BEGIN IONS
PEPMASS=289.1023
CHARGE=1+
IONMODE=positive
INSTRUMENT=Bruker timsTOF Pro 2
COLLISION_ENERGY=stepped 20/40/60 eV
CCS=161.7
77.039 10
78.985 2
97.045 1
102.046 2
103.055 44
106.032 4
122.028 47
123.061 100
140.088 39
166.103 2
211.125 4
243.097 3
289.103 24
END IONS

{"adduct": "[M+H]+", "formula": "C12H17FN2O3S", "rdbe": "5", "groups": "amide; sulfonamide; benzene ring; aryl fluoride", "smiles": "CC(NS(C)(=O)=O)C(=O)NCCc1ccc(F)cc1"}
